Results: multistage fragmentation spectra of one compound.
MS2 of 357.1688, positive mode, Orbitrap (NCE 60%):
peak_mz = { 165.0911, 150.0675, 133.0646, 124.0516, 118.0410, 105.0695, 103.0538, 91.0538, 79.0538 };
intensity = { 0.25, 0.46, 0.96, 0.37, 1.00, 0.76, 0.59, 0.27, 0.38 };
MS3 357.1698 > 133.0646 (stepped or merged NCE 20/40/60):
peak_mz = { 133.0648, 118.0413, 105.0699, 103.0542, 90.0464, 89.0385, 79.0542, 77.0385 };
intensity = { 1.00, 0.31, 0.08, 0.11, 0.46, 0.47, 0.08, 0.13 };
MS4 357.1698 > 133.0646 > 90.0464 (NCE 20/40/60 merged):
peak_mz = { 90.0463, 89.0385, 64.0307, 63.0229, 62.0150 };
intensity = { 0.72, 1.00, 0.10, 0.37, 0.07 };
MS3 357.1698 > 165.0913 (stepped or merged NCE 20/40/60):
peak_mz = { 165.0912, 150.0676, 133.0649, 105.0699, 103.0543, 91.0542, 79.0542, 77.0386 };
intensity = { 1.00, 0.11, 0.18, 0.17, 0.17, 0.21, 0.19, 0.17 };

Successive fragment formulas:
C21H25O5+ -(C12H16O4)-> C9H9O+ -(C2H3O)-> C7H6+
C21H25O5+ -(C11H12O3)-> C10H13O2+
Which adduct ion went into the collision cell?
[M+H-H2O]+
Elemental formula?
C21H26O6
Biosynthetic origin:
Shikimates and Phenylpropanoids; Lignans; Neolignans
Assigned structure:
C=CCc1cc(OC)c(OC(C)C(O)c2ccc(O)c(OC)c2)c(OC)c1
Name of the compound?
Myrislignan
From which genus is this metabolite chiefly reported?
Myristica
